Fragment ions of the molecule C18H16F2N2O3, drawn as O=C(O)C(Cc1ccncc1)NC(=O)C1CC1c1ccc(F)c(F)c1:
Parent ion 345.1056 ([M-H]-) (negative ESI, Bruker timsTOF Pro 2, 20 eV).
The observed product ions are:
mz: [345.1065, 148.0402, 196.0582, 301.1161, 92.0509, 104.0510]
i: [100, 49, 35, 11, 10, 7]
CCS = 184.1
